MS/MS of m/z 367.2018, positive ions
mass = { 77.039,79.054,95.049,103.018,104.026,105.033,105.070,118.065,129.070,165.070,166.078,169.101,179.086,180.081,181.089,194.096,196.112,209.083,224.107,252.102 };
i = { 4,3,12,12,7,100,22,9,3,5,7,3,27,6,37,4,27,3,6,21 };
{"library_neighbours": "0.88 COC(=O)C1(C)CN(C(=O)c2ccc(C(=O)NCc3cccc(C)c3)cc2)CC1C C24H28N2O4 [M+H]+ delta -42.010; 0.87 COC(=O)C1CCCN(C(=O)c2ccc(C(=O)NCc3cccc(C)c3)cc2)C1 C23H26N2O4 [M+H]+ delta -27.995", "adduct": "[M+H]+", "candidate_formulas": "C22H26N2O3 (+0.5 ppm), C17H29F3N2OS (-2.0 ppm), C16H32Cl2N4O (-2.2 ppm), C19H30ClF3O (+2.2 ppm), C15H23FN8O2 (+4.7 ppm); 25 CHNOPSFCl formulas within 5 ppm", "formula": "C22H26N2O3", "precursor_ion": "C22H27N2O3+", "fragments": "252.102 C16H14NO2+, 196.112 C14H14N+, 181.089 C13H11N+, 105.070 C8H9+, 105.033 C7H5O+", "smiles": "COCC1CCN(C(=O)c2ccc(C(=O)NCc3cccc(C)c3)cc2)C1", "instrument": "Orbitrap ID-X", "collision_energy": "NCE 60%"}
